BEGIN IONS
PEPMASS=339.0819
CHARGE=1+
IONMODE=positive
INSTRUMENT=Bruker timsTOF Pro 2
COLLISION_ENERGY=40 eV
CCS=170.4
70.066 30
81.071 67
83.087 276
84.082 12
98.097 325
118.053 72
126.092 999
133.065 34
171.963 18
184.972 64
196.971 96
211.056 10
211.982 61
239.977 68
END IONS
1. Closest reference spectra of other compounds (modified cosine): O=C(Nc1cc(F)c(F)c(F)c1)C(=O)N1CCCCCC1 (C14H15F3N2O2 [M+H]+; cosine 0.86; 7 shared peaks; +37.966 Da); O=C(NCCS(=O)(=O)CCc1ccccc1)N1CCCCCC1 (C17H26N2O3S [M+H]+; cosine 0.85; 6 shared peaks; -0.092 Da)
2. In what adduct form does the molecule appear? [M+H]+
3. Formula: C14H19BrN4O
4. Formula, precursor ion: C14H20BrN4O+
5. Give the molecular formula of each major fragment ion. 196.971 C7H6BrN2+, 126.092 C7H12NO+, 118.053 C7H6N2+, 98.097 C6H12N+, 83.087 C6H11+
6. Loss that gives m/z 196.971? C7H14N2O
7. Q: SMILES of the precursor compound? CC1CCCCN1C(=O)N1CC(c2ncc(Br)cn2)C1
